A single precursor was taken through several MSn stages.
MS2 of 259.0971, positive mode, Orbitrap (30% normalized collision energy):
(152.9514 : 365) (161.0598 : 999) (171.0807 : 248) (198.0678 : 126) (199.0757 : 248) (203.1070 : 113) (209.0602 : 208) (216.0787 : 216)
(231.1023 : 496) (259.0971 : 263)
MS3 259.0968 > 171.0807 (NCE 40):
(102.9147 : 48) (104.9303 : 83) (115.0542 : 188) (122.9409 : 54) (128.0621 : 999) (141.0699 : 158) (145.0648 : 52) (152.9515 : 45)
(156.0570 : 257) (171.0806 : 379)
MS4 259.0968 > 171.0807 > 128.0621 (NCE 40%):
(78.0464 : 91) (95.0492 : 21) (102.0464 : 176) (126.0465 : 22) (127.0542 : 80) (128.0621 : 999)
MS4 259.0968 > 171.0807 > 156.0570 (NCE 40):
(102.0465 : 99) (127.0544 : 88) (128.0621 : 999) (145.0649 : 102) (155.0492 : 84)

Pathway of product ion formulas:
C15H15O4+ -(C3H4O3)-> C12H11O+ -(C2H3O)-> C10H8+
C15H15O4+ -(C3H4O3)-> C12H11O+ -(CH3)-> C11H8O+
By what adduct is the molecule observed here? [M+H]+. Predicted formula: C15H14O4. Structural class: Phenylpropanoids and polyketides > Kavalactones. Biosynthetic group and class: Shikimates and Phenylpropanoids; Styrylpyrones. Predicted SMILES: c1cc(OC)ccc1C=Cc1cc(OC)cc(=O)o1. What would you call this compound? Yangonin.
